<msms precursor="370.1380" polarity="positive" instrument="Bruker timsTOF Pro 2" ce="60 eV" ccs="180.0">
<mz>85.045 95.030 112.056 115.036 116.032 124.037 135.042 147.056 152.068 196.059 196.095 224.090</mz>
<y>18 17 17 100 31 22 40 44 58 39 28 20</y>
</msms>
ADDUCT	[M+H]+
PRECURSOR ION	C17H19F3N3O3+
FORMULA	C17H18F3N3O3
GROUPS	amide; alcohol; benzene ring; piperidine; pyrimidine; trifluoromethyl
SMILES	O=C(CCn1cnc2ccccc2c1=O)N1CCCC(O)(C(F)(F)F)C1
